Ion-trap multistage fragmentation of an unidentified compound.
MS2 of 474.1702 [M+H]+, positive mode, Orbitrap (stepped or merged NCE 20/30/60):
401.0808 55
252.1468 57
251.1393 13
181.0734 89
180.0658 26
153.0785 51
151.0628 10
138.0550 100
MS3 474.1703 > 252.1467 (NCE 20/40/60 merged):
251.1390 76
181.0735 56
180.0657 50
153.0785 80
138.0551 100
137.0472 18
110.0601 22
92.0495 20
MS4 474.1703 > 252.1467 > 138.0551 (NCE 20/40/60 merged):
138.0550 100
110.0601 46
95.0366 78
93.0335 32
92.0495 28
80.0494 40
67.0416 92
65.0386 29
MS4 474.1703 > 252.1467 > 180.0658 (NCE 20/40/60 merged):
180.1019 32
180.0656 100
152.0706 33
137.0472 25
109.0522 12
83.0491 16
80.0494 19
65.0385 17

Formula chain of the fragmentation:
C23H28N3O6S+ -(C10H8NO3S)-> C13H20N2O3+ -(C4H10N)-> C9H10NO3+
What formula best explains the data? C23H27N3O6S. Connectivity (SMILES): CCN(CC)C(=O)c1cc(NS(=O)(=O)c2ccc3[nH]c(=O)cc(C)c3c2)c(OC)c(OC)c1.
